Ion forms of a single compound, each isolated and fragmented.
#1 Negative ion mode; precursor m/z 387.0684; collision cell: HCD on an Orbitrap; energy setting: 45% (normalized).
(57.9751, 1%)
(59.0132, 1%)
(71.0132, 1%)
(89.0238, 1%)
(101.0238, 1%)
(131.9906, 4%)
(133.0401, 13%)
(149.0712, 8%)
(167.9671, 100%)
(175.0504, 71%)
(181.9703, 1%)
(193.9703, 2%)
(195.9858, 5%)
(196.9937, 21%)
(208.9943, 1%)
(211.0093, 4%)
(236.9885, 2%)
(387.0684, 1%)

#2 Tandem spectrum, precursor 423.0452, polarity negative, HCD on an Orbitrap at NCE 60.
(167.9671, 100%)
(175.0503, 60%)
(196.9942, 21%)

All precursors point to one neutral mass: 388.0757 from 387.0684 as [M-H]-; 388.0758 from 423.0452 as [M+Cl]-.
- Molecular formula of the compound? C18H17ClN4O2S
- Can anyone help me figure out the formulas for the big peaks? from the [M-H]- precursor, 133.0401 C7H5N2O-, 131.9906 C7H2NS-
- Structure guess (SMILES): CC(=O)Nc1ccc(NC(=O)CN(C)c2nc3c(Cl)cccc3s2)cc1
